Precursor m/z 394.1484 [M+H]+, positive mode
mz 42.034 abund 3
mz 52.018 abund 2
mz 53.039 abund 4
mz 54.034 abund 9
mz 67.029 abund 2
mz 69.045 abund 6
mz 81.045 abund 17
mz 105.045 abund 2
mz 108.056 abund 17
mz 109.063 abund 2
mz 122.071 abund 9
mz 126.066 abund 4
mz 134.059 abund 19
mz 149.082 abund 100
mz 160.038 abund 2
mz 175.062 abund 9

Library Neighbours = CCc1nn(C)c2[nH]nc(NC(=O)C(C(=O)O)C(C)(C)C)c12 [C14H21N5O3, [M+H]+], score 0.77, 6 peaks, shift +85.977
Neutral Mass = 393.1413
Formula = C18H18F3N5O2
Fragments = 175.062 C8H7N4O+, 149.082 C7H9N4+, 134.059 C6H6N4+
Groups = urea; benzene ring; pyrazole; pyrimidine; trifluoromethyl
Smiles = N(C(=O)NCc1ccc(COCC(F)(F)F)cc1)c1ccnc2cc(C)nn12
Instrument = Orbitrap ID-X, MSn scans merged into one pseudo-MS2
Collision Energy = merged NCE 15/20/40/60
